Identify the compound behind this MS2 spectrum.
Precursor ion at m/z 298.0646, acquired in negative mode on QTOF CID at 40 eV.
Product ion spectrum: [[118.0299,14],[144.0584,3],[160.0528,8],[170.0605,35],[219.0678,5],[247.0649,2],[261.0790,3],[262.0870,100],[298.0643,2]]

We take [M-H]-, so the intact neutral weighs 298.0646 + 1.0073 = 299.0719 Da.
formula_candidates=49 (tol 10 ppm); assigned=C17H14ClNO2; error=+1.9 ppm; rdbe=11
Annotated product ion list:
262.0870 C17H12NO2-, loss of hydrogen chloride (ClH)
219.0678 C15H9NO-, loss of C2H4ClO
118.0299 C7H4NO-, loss of C10H9ClO
Verdict: Cc1cc(C=C(Cl)c2nc3ccccc3o2)cc(C)c1O (formula C17H14ClNO2).
Stereochemistry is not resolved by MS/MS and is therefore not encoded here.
